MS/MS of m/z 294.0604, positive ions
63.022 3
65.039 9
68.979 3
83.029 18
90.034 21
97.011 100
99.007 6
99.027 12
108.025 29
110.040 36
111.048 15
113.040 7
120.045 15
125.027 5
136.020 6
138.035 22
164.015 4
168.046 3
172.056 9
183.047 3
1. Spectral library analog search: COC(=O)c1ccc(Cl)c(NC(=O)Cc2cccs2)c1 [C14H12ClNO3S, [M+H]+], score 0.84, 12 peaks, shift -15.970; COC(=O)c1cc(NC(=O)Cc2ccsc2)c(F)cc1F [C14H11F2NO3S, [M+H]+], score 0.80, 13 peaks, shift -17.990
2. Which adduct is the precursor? [M+H]+
3. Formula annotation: C14H12FNO3S
4. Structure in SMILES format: COC(=O)c1ccc(F)c(NC(=O)Cc2cccs2)c1
5. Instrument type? Bruker timsTOF Pro 2
6. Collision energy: 60 eV
7. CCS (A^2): 166.6
